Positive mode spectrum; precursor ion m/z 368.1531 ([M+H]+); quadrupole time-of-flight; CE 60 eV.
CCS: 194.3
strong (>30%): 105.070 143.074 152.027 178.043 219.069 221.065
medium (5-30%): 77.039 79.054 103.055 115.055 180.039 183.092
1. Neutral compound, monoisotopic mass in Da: 367.1451
2. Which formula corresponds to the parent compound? C21H22ClN3O
3. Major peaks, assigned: 219.069 C12H12ClN2+; 183.092 C12H11N2+; 143.074 C10H9N+; 105.070 C8H9+; 77.039 C6H5+
4. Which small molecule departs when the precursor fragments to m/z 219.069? C9H11NO
5. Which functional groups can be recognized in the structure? amide, benzene ring, pyrazole, aryl chloride
6. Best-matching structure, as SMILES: Clc1ccc(-n2nc(C)c(CC(=O)NCCc3ccccc3)c2C)cc1
